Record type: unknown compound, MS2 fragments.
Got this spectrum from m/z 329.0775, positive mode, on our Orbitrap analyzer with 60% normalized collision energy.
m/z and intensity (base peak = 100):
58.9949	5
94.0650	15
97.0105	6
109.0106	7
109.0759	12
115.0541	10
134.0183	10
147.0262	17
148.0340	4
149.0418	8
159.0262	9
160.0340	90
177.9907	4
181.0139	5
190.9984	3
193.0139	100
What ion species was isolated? [M+H]+. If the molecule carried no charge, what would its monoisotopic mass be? 328.0704. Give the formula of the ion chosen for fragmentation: C17H17N2OS2+. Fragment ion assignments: 193.0139 C10H9S2+; 109.0759 C6H9N2+; 94.0650 C6H8N+. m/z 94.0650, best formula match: C6H8N+. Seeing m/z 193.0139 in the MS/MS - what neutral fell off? C7H8N2O. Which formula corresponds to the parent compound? C17H16N2OS2. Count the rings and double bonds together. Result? 11. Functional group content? urea; benzene ring; thiophene. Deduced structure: O=C(NCCc1ccc(-c2cccs2)s1)Nc1ccccc1. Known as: 3-(2-{[2,2'-bithiophene]-5-yl}ethyl)-1-phenylurea.
